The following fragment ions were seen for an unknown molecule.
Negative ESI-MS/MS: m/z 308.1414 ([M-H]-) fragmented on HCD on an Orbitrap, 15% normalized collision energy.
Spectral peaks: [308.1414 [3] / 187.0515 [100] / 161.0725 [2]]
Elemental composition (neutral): C18H19N3O2. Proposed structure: Cc1ccc(NC(=O)Cn2c(C)cc(C)c(C#N)c2=O)cc1C.
